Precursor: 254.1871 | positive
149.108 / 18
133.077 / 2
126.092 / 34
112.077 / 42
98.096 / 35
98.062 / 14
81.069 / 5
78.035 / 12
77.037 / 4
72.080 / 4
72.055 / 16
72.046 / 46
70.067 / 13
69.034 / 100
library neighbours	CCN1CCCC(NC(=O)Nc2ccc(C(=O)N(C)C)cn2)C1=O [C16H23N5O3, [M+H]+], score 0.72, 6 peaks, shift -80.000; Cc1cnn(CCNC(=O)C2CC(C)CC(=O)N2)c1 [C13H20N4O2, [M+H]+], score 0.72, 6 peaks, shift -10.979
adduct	[M+H]+
formula	C13H23N3O2
fragments	112.077 C6H10NO+; 72.046 C3H6NO+; 69.034 C4H5O+
smiles	N1CCN(C(=O)C2CC(C)CC(=O)N2)CC1(C)C
instrument	Bruker timsTOF Pro 2
collision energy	60 eV
ccs	184.8
